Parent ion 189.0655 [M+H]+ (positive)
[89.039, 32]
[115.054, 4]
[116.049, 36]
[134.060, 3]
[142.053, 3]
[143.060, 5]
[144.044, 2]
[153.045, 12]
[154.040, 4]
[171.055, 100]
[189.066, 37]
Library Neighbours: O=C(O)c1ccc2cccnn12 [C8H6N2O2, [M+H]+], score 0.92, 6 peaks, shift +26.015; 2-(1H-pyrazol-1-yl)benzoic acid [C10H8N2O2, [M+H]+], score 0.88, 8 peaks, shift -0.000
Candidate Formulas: C7H12ClF3 (+1.4 ppm), C10H8N2O2 (-1.9 ppm), C5H9ClN6 (+2.7 ppm)
Formula: C10H8N2O2
Fragments: 171.055 C10H7N2O+, 153.045 C10H5N2+, 143.060 C9H7N2+, 142.053 C9H6N2+, 89.039 C7H5+
Neutral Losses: H2O (water) to 171.055, H4O2 (two waters) to 153.045, CH2O2 (formic acid (or H2O + CO)) to 143.060
Groups: carboxylic acid; benzene ring; pyrazole
Smiles: O=C(O)c1ccccc1-c1cn[nH]c1
Name: 2-(1H-pyrazol-4-yl)benzoic acid
Instrument: Orbitrap ID-X
Collision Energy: merged NCE 20/30/60
